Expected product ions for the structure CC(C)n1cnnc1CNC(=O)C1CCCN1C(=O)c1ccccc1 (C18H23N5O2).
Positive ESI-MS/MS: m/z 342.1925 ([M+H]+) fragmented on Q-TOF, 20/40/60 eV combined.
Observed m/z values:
105.0336 (999), 342.1922 (549), 174.0923 (535), 202.0867 (280), 77.0388 (187), 324.1828 (103), 153.0675 (38), 141.1126 (21), 200.0944 (20)
Collision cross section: 181.9
